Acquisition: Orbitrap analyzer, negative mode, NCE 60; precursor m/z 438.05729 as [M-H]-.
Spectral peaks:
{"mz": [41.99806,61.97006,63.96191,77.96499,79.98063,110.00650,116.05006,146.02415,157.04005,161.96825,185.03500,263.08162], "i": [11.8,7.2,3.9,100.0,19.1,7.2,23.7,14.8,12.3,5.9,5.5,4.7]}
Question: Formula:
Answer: C21H17N3O4S2
Question: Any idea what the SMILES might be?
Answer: NS(=O)(=O)c1ccc(CNC(=O)c2ccccc2-c2ncc(-c3ccccc3)o2)s1
